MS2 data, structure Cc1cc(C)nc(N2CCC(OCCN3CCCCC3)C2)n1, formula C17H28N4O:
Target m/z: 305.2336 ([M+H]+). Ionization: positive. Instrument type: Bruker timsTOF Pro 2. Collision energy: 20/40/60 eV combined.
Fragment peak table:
305.2342=1.000 = C17H29N4O+,112.1124=0.508 = C7H14N+,176.1190=0.351 = C10H14N3+,107.0605=0.080 = C6H7N2+,161.0951=0.069,174.1030=0.053 = C10H12N3+,84.0807=0.034 = C5H10N+,136.0872=0.034 = C7H10N3+,220.1450=0.030 = C12H18N3O+,192.1140=0.026 = C10H14N3O+,160.0882=0.021 = C9H10N3+.
CCS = 168.6
